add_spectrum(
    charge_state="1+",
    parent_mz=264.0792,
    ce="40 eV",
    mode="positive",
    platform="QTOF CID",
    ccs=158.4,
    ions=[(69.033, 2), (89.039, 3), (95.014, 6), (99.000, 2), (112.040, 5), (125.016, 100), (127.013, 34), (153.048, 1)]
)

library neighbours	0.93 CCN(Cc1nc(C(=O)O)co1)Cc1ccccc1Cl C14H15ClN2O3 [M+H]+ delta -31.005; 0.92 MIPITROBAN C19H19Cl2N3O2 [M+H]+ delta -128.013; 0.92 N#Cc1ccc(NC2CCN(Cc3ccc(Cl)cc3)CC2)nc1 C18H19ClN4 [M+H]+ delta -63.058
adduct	[M+H]+
formula	C14H14ClNO2
groups	amide; benzene ring; furan; aryl chloride
smiles	CCC(NC(=O)c1ccoc1)c1ccc(Cl)cc1
